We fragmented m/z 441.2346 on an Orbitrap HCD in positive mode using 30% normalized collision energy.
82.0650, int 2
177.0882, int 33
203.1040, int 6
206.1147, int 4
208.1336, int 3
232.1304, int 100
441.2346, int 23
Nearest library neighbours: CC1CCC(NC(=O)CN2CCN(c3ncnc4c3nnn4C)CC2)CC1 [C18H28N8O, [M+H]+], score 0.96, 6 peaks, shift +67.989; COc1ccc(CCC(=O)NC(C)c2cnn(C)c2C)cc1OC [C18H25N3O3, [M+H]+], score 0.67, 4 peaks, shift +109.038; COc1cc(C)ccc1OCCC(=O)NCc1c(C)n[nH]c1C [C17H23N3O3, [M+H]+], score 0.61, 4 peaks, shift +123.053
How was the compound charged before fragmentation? [M+H]+
Neutral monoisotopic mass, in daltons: 440.2284
Suggest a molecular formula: C21H28N8O3
What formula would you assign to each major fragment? 232.1304 C10H14N7+, 206.1147 C8H12N7+, 203.1040 C9H11N6+, 177.0882 C7H9N6+
Precursor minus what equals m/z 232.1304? C11H15NO3
Putative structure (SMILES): COc1ccc(CCNC(=O)CN2CCN(c3ncnc4c3nnn4C)CC2)cc1OC
